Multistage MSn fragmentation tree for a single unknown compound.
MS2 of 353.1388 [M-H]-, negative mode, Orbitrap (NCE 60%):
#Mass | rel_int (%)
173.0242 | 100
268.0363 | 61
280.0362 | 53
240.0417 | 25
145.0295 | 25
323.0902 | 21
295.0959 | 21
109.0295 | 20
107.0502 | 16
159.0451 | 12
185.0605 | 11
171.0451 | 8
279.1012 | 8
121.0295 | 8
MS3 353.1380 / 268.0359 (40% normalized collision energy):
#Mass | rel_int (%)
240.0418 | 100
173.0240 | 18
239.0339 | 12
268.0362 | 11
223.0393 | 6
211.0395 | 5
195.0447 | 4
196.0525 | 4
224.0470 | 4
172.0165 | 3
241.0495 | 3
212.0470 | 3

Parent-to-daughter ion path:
C21H21O5-, minus C6H13 gives C15H8O5-
{"formula": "C21H22O5", "class": "2-arylbenzofuran flavonoids", "np_class": "Shikimates and Phenylpropanoids / Isoflavonoids / 2-arylbenzofurans", "smiles": "COc1cc2oc(-c3ccc(O)cc3O)cc2c(OC)c1CC=C(C)C", "name": "Gancaonin I", "reported_from": "Glycyrrhiza uralensis"}
